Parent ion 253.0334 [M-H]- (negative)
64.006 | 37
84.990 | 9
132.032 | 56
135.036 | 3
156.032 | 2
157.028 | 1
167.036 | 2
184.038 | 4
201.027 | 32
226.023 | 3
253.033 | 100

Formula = C10H5F3N4O
Fragments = 201.027 C8H4F3N2O-, 184.038 C9H4N4O-, 84.990 CF3O-
Class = Phenylhydrazines
Smiles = N#CC(C#N)=NNc1ccc(OC(F)(F)F)cc1
Name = FCCP
Instrument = Orbitrap ID-X
Collision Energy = stepped or merged NCE 20/45/60
